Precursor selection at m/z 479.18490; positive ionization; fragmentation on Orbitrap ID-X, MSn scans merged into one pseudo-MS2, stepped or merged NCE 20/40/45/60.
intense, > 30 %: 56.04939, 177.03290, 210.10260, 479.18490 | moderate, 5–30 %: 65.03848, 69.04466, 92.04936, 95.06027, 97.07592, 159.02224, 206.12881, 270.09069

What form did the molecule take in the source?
[M+H]+
Q: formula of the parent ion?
C24H27N6O3S+
Annotated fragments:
270.09069 C11H16N3O3S+, 210.10260 C13H12N3+, 159.02224 C5H7N2O2S+, 97.07592 C5H9N2+, 95.06027 C5H7N2+, 92.04936 C6H6N+, 65.03848 C5H5+, 56.04939 C3H6N+
Anyone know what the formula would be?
C24H26N6O3S
How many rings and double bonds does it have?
15
What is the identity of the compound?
N-[4-(1H-1,3-BENZODIAZOL-2-YL)PHENYL]-1-[(1-ETHYL-1H-IMIDAZOL-4-YL)SULFONYL]PIPERIDINE-3-CARBOXAMIDE
Proposed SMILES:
CCn1cnc(S(=O)(=O)N2CCCC(C(=O)Nc3ccc(-c4nc5ccccc5[nH]4)cc3)C2)c1
